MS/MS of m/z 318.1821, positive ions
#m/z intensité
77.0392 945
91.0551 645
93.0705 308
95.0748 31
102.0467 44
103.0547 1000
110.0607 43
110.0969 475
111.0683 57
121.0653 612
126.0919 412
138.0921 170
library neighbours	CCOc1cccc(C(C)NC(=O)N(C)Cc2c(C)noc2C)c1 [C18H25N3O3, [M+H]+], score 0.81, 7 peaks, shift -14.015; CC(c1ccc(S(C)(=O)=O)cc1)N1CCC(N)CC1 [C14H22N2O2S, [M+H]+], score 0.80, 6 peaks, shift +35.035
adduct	[M+H]+
neutral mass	317.1739
candidate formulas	C17H23N3O3 (+2.8 ppm), C17H23F4N (-5.8 ppm), C17H26ClF2N (+8.3 ppm); 23 CHNOPSFCl formulas within 10 ppm
formula	C17H23N3O3
smiles	CC(NC(=O)NCc1nc(C(C)(C)C)co1)c1cccc(O)c1
name	3-[(4-tert-butyl-1,3-oxazol-2-yl)methyl]-1-[(1S)-1-(3-hydroxyphenyl)ethyl]urea
instrument	Bruker timsTOF Pro 2
collision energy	60 eV
ccs	179.4
